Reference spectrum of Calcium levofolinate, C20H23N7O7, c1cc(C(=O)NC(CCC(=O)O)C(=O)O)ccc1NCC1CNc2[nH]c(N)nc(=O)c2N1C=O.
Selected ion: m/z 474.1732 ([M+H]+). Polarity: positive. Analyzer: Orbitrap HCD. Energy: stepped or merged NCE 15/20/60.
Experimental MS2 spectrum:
166.0724	100	C6H8N5O+
327.1201	98	C15H15N6O3+
120.0442	76	C7H6NO+
208.0834	56	C8H10N5O2+
70.0648	39
180.0882	31	C7H10N5O+
165.0648	14
86.0962	13
134.0599	13	C8H8NO+
84.0805	11
167.0439	11	C5H5N5O2+
345.1306	9	C15H17N6O4+
299.1262	9	C14H15N6O2+
152.0568	8	C5H6N5O+
60.0553	8
163.0612	7	C7H7N4O+
